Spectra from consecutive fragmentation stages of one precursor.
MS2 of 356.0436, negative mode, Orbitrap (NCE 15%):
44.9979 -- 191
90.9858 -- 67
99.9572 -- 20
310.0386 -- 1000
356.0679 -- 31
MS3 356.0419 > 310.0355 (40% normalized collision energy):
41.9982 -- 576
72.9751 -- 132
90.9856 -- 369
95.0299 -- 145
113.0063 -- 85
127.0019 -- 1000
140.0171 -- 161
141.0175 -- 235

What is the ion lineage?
C15H15FNO4S2- -(CH2O2)-> C14H13FNO2S2-
Q: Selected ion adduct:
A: [M+HCOO]-
Q: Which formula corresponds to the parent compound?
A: C14H14FNO2S2
Q: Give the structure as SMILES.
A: O=C(CSc1ccc(F)cc1)NCC(O)c1ccsc1
